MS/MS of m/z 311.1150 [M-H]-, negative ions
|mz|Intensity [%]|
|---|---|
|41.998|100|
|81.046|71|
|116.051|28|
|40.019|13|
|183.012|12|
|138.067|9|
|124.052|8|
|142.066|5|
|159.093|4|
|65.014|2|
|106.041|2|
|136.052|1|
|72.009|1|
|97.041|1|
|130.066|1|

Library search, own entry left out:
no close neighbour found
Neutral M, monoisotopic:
312.1222
MolecularFormula:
C16H16N4O3
Any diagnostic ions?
41.998 = cyanate
Can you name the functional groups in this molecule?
carboxylic acid; amide; benzene ring; indole; pyrazole
Proposed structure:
Cc1cc(C(=O)NC(Cc2c[nH]c3ccccc23)C(=O)O)n[nH]1
Compound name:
3-(1H-indol-3-yl)-2-[(5-methyl-1H-pyrazol-3-yl)formamido]propanoic acid
MS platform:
Orbitrap ID-X
CE:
NCE 60%
